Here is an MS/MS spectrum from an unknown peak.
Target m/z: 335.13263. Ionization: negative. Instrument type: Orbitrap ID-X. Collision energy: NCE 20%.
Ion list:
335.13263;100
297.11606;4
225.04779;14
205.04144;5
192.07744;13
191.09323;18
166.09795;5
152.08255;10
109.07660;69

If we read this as [M-H]-, the neutral should be 335.13263 + 1.0073 = 336.1399 Da.
Mass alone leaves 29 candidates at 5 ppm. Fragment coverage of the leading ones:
C16H18F2N4O2 +0.4 ppm, 100%
C11H16N10O3 -2.3 ppm, 96%
C11H19ClF2N8 +2.9 ppm, 100%
C13H19F3N4O3 -3.0 ppm, 84%
C12H25N4O3PS +4.2 ppm, 86%
Candidates C16H18F2N4O2 and C11H19ClF2N8 explain the spectrum equally; C16H18F2N4O2 is correct (+0.4 ppm, RDBE 9).
What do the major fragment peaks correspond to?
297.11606 C16H14FN4O-, loss of FH3O
192.07744 C9H10N3O2-, loss of C7H7F2N
191.09323 C9H11N4O-, loss of C7H6F2O
166.09795 C8H12N3O-, loss of C8H5F2NO
152.08255 C7H10N3O-, loss of C9H7F2NO
109.07660 C6H9N2-, loss of C10H8F2N2O2
Annotation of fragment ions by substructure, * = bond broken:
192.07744 *C(=O)Cn1c(N)nc(CC)c(C)c1=O
166.09795 *Cn1c(N)nc(CC)c(C)c1=O
152.08255 *n1c(N)nc(CC)c(C)c1=O
Compound: CCc1nc(N)n(CC(=O)NCc2ccc(F)cc2F)c(=O)c1C; Formula: C16H18F2N4O2
